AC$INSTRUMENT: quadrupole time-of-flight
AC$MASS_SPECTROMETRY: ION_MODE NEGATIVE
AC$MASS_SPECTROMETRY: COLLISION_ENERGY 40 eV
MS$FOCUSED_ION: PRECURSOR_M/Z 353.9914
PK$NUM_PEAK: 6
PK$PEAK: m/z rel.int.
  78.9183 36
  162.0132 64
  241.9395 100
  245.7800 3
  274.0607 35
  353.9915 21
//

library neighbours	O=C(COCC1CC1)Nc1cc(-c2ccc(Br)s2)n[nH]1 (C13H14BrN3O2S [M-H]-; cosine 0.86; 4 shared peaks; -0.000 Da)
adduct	[M-H]-
neutral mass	354.9990
formula	C13H14BrN3O2S
fragments	241.9395 C7H5BrN3S-; 162.0132 C7H4N3S-; 78.9183 Br-
groups	amide; thiophene; pyrazole; aryl bromide
smiles	O=C(Nc1cc(-c2ccc(Br)s2)n[nH]1)C1CCOCC1
name	N-[3-(5-bromothiophen-2-yl)-1H-pyrazol-5-yl]oxane-4-carboxamide
